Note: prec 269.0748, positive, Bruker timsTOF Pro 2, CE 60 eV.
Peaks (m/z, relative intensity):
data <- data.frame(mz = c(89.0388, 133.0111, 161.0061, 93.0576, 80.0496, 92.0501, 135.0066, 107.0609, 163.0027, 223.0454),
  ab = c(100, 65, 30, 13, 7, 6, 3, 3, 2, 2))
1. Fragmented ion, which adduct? [M+H]+
2. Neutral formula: C15H12N2OS
3. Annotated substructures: amide, benzene ring, pyridine, thiophene
4. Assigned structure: O=C(NCc1cccnc1)c1csc2ccccc12
